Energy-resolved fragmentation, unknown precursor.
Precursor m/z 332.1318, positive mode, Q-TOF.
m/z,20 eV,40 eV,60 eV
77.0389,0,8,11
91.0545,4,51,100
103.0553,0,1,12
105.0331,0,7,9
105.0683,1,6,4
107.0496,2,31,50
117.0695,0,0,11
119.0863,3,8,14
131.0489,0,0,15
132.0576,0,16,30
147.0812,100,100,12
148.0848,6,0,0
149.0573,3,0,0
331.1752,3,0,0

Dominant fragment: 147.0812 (C10H11O+) at low energy, 91.0545 (C7H7+) at high energy.
ADDUCT: [M+H]+
FRAGMENTS: 147.0812 C10H11O+; 132.0576 C9H8O+; 131.0489 C9H7O+; 119.0863 C9H11+; 117.0695 C9H9+; 107.0496 C7H7O+; 103.0553 C8H7+; 91.0545 C7H7+
FORMULA: C18H21NO3S
SMILES: Cc1ccc(S(=O)(=O)NCC2CCOc3ccccc32)cc1C
